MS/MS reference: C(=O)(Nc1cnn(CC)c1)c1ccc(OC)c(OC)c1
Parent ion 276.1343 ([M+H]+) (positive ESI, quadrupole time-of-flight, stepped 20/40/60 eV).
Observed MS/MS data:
{"mz_array": [77.0398, 79.0560, 92.0268, 94.0417, 107.0132, 109.0295, 109.0653, 121.0292, 122.0369, 124.0530, 137.0599, 139.0757, 149.0244, 165.0549, 176.0706, 260.1039, 276.1342],
 "intensity_array": [19, 4, 3, 7, 3, 2, 6, 4, 11, 7, 16, 6, 2, 98, 2, 2, 100],
 "assignment": ["C6H5+", "C6H7+", "", "C4H4N3+", "", "", "C7H9O+", "C7H5O2+", "C5H4N3O+", "", "C8H9O2+", "C8H11O2+", "C8H5O3+", "C9H9O3+", "", "C13H14N3O3+", "C14H18N3O3+"]}
CCS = 173.1
